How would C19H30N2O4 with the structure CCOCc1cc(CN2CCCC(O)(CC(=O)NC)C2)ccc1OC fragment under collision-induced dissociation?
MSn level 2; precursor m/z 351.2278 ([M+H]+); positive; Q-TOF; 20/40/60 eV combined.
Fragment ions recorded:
big peaks [30-100%]	105.0704 [C8H9+], 135.0810 [C9H11O+], 179.1077 [C11H15O2+]
mid-size peaks [5-30%]	77.0396 [C6H5+], 79.0552 [C6H7+], 91.0548 [C7H7+], 103.0548 [C8H7+], 305.1868 [C17H25N2O3+], 351.2286 [C19H31N2O4+]
